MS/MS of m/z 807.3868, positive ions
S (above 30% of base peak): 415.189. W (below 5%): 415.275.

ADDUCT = [2M+Na]+
NEUTRAL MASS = 392.1994
FORMULA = C18H28N6O2S
INSTRUMENT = Bruker timsTOF Pro 2
COLLISION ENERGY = 60 eV
CCS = 285.1
